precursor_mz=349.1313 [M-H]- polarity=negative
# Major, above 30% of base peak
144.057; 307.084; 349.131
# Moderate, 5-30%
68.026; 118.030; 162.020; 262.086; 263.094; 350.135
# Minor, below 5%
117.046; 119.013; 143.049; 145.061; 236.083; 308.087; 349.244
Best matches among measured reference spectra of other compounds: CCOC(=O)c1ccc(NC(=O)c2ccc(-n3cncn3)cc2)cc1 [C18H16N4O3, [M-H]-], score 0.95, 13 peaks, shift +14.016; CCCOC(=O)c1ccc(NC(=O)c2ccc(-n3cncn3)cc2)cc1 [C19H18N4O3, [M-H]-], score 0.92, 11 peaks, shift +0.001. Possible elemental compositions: C19H18N4O3 (+2.0 ppm), C19H26O2S2 (+3.3 ppm), C9H19ClF4N8 (+8.1 ppm), C14H16F2N8O (-8.4 ppm); 74 CHNOPSFCl formulas within 10 ppm. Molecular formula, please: C19H18N4O3. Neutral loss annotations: C3H6 (propene) to 307.084. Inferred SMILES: c1cc(C(=O)OC(C)C)ccc1NC(=O)c1ccc(-n2cncn2)cc1. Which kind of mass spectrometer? Bruker timsTOF Pro 2. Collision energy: 20/40/60 eV combined. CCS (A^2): 195.2.
